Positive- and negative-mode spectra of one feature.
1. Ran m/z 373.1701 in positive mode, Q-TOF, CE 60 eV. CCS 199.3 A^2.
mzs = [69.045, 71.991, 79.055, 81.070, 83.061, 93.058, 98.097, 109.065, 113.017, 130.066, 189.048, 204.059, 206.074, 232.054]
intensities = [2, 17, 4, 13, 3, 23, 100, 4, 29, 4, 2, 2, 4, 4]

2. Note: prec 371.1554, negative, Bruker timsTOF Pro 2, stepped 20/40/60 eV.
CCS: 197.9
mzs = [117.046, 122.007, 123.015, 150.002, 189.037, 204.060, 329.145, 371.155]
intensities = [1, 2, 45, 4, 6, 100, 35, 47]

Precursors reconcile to 372.1628 from 373.1701 as [M+H]+, 372.1627 from 371.1554 as [M-H]-.
Formula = C19H24N4O2S
Fragments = from the [M-H]- precursor, 329.145 C17H21N4OS-; 204.060 C10H10N3S-; 150.002 C7H4NOS-; 123.015 C6H5NS-
Smiles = CC(=O)NC1(C(=O)Nc2ccc(Sc3nccn3C)cc2)CCCCC1
